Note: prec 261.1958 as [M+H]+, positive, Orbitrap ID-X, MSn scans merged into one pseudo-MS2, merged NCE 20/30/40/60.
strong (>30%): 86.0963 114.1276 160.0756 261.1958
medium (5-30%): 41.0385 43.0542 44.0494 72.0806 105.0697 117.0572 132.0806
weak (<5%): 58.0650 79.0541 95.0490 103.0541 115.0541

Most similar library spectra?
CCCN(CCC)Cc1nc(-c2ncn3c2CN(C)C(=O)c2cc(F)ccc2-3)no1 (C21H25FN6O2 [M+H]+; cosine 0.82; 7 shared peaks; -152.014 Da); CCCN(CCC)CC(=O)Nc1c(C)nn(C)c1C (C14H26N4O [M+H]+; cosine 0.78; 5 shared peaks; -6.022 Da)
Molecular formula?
C16H24N2O
Which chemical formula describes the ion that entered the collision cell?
C16H25N2O+
Equivalents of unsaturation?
6
Class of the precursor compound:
Indolines
Proposed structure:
c1cc(CCN(CCC)CCC)c2c(c1)NC(=O)C2
State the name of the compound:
ropinirole
